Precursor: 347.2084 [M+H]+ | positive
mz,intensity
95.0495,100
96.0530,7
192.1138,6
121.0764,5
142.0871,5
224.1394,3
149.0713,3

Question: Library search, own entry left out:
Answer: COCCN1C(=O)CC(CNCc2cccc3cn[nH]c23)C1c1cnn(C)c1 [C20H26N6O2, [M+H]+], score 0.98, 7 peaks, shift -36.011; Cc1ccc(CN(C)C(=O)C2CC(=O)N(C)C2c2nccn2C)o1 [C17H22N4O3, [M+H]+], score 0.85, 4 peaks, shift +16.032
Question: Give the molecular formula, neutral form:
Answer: C18H26N4O3
Question: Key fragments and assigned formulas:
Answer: 192.1138 C10H14N3O+, 121.0764 C7H9N2+, 95.0495 C6H7O+
Question: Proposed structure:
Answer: COCCN1C(=O)CC(CNCc2occc2C)C1c1cnn(C)c1
Question: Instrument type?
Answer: Bruker timsTOF Pro 2
Question: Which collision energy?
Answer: 40 eV
Question: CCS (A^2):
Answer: 183.8
